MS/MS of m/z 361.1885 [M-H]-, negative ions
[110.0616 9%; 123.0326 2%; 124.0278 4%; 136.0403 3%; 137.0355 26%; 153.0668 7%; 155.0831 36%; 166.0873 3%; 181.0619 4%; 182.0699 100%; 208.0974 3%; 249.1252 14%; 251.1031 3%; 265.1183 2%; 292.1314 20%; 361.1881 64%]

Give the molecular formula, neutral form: C18H26N4O4. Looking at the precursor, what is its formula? C18H25N4O4-. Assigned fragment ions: 249.1252 C13H17N2O3-; 166.0873 C9H12NO2-; 155.0831 C7H11N2O2-; 153.0668 C7H9N2O2-; 137.0355 C6H5N2O2-; 136.0403 C7H6NO2-; 110.0616 C6H8NO-. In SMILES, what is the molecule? c1(CC(=O)NC(c2nc(C(C)C)no2)C2CCOCC2)c(C)noc1C. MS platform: Bruker timsTOF Pro 2. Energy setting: 20/40/60 eV combined. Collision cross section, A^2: 192.0.
